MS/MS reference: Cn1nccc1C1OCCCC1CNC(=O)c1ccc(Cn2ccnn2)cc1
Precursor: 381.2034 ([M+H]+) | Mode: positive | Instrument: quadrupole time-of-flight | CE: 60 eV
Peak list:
90.0468:729 (C7H6+),95.0608:648 (C5H7N2+),118.0422:621,120.0811:428 (C8H10N+),121.0770:496 (C7H9N2+),137.0714:602 (C7H9N2O+),149.0715:359 (C8H9N2O+),167.1183:999 (C9H15N2O+)
Ion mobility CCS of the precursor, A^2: 180.4
